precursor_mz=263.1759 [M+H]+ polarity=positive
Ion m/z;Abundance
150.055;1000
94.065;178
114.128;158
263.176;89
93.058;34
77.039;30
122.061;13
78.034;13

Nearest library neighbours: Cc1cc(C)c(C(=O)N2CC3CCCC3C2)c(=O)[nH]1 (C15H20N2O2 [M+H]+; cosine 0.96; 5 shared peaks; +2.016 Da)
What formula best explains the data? C15H22N2O2
What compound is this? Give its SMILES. Cc1cc(C)c(C(=O)N2CCCCCCC2)c(=O)[nH]1
Which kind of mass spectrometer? Bruker timsTOF Pro 2
Energy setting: stepped 20/40/60 eV
Collision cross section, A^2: 160.4
